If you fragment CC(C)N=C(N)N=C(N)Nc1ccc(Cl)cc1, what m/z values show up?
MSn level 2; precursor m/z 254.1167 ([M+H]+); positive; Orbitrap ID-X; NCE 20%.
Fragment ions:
dominant	170.0482 [C7H9ClN3+] 254.1168 [C11H17ClN5+] 102.1027
minor	195.0436 [C8H8ClN4+]
